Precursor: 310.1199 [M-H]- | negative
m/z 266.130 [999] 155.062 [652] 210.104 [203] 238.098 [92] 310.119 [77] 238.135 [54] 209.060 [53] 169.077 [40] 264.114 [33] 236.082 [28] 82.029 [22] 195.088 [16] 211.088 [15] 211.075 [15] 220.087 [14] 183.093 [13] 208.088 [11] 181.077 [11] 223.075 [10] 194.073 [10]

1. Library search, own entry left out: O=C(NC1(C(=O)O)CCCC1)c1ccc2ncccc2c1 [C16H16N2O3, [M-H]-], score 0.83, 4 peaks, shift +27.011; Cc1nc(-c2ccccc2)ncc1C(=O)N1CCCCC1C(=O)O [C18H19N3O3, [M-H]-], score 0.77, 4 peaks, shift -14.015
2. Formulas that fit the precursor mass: C17H17N3O3 (+0.6 ppm), C13H21F3NO2P (+3.1 ppm), C12H18ClN7O (+3.3 ppm); 38 CHNOPSFCl formulas within 10 ppm
3. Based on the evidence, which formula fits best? C17H17N3O3
4. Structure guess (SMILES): O=C(O)CN(C(=O)c1cnc(-c2ccccc2)nc1)C1CCC1
5. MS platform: Bruker timsTOF Pro 2
6. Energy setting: stepped 20/40/60 eV
7. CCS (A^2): 180.3
